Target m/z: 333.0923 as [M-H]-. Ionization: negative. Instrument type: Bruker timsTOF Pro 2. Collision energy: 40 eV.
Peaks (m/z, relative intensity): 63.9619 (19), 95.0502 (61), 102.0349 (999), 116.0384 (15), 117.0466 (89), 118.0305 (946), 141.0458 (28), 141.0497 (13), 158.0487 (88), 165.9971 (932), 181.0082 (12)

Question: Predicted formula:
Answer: C16H18N2O4S
Question: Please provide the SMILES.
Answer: CCc1ccc(C(COC)NS(=O)(=O)c2ccc(C#N)cc2)o1
